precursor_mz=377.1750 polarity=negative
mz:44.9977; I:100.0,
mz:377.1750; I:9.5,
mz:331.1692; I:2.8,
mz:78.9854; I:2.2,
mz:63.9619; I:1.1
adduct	[M+HCOO]-
neutral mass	332.1770
candidate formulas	C15H28N2O4S (-0.5 ppm), C8H23ClF2N10 (+1.3 ppm), C15H25F5O2 (-2.0 ppm), C12H26F2N2O6 (+2.7 ppm), C16H24N6S (-4.6 ppm); 17 CHNOPSFCl formulas within 5 ppm
formula	C15H28N2O4S
groups	sulfone; urea
smiles	CS(=O)(=O)C1CCCN(C(=O)NCCC2CCOCC2)CC1
instrument	Orbitrap ID-X
collision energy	stepped or merged NCE 15/20/60
